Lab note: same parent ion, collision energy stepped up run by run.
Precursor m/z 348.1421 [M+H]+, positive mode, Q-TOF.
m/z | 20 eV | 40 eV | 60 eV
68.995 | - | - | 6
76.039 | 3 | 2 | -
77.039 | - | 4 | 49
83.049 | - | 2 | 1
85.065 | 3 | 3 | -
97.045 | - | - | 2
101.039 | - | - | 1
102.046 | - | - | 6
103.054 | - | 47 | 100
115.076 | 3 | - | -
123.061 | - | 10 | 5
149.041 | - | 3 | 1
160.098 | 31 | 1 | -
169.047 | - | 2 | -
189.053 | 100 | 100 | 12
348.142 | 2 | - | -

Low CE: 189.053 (C9H8F3O+) most intense. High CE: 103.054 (C8H7+) most intense.
Which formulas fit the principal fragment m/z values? 189.053 C9H8F3O+, 160.098 C7H14NO3+, 103.054 C8H7+, 77.039 C6H5+. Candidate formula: C16H20F3NO4. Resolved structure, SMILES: C(OCC1CCOC1)C(=O)NC(C)c1ccc(OC(F)(F)F)cc1.
